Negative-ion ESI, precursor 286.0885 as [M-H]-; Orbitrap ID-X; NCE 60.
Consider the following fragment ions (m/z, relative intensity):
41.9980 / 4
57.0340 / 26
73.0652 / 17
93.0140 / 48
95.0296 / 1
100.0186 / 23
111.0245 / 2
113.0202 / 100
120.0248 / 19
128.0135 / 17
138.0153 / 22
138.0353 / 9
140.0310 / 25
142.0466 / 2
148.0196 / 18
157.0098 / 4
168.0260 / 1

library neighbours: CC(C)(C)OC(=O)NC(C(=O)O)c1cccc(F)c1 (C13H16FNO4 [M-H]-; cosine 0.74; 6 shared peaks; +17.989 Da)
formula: C13H15F2NO4
smiles: CC(C)(C)OC(=O)NC(C(=O)O)c1ccc(F)cc1F
